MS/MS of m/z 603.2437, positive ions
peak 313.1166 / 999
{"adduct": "[2M+Na]+", "formula": "C15H18N2O4", "fragments": "313.1166 C15H18N2NaO4+", "rdbe": "8", "instrument": "Bruker timsTOF Pro 2", "collision_energy": "40 eV", "ccs": "234.6"}
